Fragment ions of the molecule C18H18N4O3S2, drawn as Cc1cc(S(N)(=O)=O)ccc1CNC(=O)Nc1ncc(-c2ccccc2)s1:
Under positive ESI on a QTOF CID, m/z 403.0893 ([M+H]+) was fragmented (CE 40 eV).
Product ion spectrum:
91.055=2
120.082=7
121.066=2
135.027=9
150.038=4
177.049=100
184.043=3
203.028=9
Collision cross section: 194.2
